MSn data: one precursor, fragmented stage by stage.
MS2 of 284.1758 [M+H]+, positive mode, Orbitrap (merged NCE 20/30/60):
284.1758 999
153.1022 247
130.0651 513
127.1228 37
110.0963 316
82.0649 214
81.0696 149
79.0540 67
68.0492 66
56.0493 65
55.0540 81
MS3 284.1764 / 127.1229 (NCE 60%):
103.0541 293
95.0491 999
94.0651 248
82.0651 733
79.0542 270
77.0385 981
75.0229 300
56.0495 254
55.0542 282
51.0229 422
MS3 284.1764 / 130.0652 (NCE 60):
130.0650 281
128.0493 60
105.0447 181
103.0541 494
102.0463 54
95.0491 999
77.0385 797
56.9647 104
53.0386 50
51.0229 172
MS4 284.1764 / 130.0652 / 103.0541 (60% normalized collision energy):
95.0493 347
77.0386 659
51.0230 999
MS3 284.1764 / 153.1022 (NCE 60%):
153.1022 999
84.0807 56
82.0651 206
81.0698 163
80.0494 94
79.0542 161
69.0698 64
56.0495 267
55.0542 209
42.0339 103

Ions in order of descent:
C17H22N3O+, minus C10H7NO gives C7H15N2+
C17H22N3O+, minus C8H14N2O gives C9H8N+, minus CHN gives C8H7+
C17H22N3O+, minus C9H9N gives C8H13N2O+
formula: C17H21N3O
smiles: O=C(Cc1c[nH]c2ccccc12)NC1CN2CCC1CC2
